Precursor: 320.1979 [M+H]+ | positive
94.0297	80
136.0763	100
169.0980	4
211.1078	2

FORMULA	C17H25N3O3
FRAGMENTS	169.0980 C8H13N2O2+; 136.0763 C8H10NO+; 94.0297 C5H4NO+
SMILES	C1CC2OCCN(C(C)=O)C2CN1C(=O)c1cccn1C(C)C
INSTRUMENT	Bruker timsTOF Pro 2
COLLISION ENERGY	40 eV
CCS	172.2
